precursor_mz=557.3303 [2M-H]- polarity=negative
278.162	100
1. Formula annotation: C13H21N5O2
2. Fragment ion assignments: 278.162 C13H20N5O2-
3. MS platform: Bruker timsTOF Pro 2
4. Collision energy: 20 eV
5. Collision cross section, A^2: 232.7
